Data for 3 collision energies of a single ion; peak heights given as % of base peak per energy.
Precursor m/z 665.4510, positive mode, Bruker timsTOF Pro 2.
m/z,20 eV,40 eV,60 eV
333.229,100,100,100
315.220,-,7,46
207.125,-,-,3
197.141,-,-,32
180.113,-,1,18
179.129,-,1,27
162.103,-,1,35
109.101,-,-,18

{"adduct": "[2M+H]+", "fragments": "333.229 C18H29N4O2+, 315.220 C18H27N4O+, 197.141 C9H17N4O+, 180.113 C9H14N3O+, 179.129 C9H15N4+, 162.103 C9H12N3+, 109.101 C8H13+", "formula": "C18H28N4O2", "smiles": "Cn1cnnc1C1CC(O)C(CNC(=O)C2(C3CCC3)CCC2)C1"}
